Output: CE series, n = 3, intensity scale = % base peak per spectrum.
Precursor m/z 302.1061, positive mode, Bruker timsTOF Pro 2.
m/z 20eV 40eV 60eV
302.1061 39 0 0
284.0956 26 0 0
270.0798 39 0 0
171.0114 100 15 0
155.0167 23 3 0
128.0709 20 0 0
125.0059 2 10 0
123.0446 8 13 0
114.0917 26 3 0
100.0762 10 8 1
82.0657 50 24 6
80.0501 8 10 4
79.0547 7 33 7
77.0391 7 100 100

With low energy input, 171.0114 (C7H7O3S+) is the prominent product ion; with high energy input, 77.0391 (C6H5+) is.
Precursor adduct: [M+H]+. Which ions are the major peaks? 284.0956 C13H18NO4S+; 270.0798 C12H16NO4S+; 171.0114 C7H7O3S+; 155.0167 C7H7O2S+; 128.0709 C6H10NO2+; 125.0059 C6H5OS+; 114.0917 C6H12NO+; 100.0762 C5H10NO+. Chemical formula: C13H19NO5S. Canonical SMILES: COc1ccccc1S(=O)(=O)N1CC(OC)CC1CO.
